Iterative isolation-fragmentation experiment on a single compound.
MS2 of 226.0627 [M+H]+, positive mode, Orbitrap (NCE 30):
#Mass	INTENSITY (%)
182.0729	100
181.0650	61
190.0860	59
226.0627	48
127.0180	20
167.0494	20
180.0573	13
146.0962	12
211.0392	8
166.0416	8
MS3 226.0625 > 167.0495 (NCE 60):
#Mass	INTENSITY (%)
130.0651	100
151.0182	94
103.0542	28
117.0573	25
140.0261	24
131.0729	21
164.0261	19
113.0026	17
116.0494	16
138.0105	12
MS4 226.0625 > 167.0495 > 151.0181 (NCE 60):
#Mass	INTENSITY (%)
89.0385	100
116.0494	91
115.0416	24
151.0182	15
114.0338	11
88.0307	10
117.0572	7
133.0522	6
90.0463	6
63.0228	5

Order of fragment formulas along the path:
C11H13ClNO2+ -(C2H3O2)-> C9H10ClN+ -(CH4)-> C8H6ClN+
- Anyone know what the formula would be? C11H12ClNO2
- Any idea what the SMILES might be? c1nccc(C2C(C(=O)O)C2(C)C)c1Cl
